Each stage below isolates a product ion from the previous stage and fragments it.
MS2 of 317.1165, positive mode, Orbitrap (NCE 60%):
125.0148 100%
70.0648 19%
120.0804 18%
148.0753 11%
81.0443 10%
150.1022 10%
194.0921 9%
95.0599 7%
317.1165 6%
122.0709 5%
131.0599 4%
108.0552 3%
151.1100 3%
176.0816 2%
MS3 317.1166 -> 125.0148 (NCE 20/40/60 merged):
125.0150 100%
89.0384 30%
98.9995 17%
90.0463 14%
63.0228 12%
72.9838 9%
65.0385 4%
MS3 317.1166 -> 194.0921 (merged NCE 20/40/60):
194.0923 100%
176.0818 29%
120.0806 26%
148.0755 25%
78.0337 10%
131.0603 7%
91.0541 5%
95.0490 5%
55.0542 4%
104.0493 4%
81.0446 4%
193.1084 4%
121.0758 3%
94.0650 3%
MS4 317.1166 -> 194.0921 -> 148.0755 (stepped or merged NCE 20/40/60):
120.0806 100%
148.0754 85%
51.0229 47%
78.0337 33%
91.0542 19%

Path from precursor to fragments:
C16H18ClN4O+ -(C9H12N4O)-> C7H6Cl+
{"adduct": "[M+H]+", "formula": "C16H17ClN4O", "smiles": "O=C(NCc1ccccc1Cl)c1ccc(N2CCCC2)nn1"}
